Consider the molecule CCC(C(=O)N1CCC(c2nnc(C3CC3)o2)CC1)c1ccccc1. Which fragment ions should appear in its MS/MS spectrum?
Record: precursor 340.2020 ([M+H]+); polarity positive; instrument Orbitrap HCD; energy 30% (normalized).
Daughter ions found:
91.0538 = 21 C7H7+, 109.0756 = 3 C6H9N2+, 119.0852 = 40 C9H11+, 194.1286 = 100 C10H16N3O+, 340.2025 = 4 C20H26N3O2+
